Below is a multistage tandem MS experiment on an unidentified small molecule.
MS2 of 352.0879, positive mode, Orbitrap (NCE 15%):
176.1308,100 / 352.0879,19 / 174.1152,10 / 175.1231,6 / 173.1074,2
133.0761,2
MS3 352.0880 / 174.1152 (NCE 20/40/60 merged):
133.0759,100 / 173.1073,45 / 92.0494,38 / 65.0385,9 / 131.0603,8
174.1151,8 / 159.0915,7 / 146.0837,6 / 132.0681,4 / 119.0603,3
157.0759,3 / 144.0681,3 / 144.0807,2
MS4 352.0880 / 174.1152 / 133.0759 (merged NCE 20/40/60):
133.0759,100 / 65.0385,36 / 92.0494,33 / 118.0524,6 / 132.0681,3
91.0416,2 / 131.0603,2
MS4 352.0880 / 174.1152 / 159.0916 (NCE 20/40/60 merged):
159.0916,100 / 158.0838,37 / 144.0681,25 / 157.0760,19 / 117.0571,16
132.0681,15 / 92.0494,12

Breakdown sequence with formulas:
C16H19ClN3O2S+, minus C5H5ClNO2S gives C11H14N2+, minus C3H5 gives C8H9N2+
C16H19ClN3O2S+, minus C5H5ClNO2S gives C11H14N2+, minus CH3 gives C10H11N2+
ADDUCT: [M+H]+
FORMULA: C16H18ClN3O2S
SMILES: CC1CN(C)c2ccccc2N(S(=O)(=O)c2cncc(Cl)c2)C1
